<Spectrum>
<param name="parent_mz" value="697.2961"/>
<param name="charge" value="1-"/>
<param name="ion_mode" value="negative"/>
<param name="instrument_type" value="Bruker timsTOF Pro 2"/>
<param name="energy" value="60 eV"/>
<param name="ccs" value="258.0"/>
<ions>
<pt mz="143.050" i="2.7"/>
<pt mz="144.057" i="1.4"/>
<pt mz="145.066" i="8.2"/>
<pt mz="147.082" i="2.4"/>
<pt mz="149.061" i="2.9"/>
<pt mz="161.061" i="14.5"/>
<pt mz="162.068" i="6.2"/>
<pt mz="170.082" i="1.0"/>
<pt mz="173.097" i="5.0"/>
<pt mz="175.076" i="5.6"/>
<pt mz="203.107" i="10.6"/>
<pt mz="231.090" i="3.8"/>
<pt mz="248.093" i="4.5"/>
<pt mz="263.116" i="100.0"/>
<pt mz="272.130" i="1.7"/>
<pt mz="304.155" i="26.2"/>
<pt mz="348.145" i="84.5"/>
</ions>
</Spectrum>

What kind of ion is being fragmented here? [2M-H]-
Neutral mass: 349.1525
Which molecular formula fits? C18H23NO6
Fragment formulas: 348.145 C18H22NO6-, 304.155 C17H22NO4-, 161.061 C10H9O2-
Record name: 2-(3,4-dihydro-2H-1,5-benzodioxepin-6-yl)-1-(2-methoxyethyl)-6-oxopiperidine-3-carboxylic acid
Suggested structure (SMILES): O1CCCOc2c1cccc2C1C(C(=O)O)CCC(=O)N1CCOC
